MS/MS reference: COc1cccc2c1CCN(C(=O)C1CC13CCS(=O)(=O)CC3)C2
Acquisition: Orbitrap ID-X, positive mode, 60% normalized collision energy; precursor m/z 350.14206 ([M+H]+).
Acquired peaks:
+++, over 30%:
91.05400 [C7H7+] 93.06966 [C7H9+] 135.08035 [C9H11O+] 164.10715 [C10H14NO+]
++, 5 to 30%:
77.03831 [C6H5+] 95.04894 [C6H7O+] 105.06966 [C8H9+] 132.08075 [C9H10N+] 147.08046 [C10H11O+] 162.09152 [C10H12NO+]
+, up to 5%:
79.05402 [C6H7+] 117.05720 [C8H7N+] 149.08354 [C9H11NO+]
